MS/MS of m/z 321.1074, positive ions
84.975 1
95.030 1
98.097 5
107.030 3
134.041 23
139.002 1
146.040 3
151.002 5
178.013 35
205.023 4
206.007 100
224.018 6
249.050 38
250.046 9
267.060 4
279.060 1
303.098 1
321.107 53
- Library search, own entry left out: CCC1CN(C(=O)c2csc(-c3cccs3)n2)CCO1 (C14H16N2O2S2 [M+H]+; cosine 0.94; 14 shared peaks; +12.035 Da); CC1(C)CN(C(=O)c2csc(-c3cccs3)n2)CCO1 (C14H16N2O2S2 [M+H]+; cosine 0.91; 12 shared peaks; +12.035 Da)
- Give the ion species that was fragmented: [M+H]+
- Computed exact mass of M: 320.0995
- Candidate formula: C16H17FN2O2S
- Precursor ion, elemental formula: C16H18FN2O2S+
- For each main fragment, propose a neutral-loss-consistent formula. 267.060 C12H12FN2O2S+; 249.050 C12H10FN2OS+; 206.007 C10H5FNOS+; 205.023 C10H6FN2S+; 178.013 C9H5FNS+; 98.097 C6H12N+
- 2D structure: CCC1CN(C(=O)c2csc(-c3ccc(F)cc3)n2)CCO1
- State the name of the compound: 2-ethyl-4-[2-(4-fluorophenyl)-1,3-thiazole-4-carbonyl]morpholine
- Instrument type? Bruker timsTOF Pro 2
- CE: 20/40/60 eV combined
- Collision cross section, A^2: 174.8
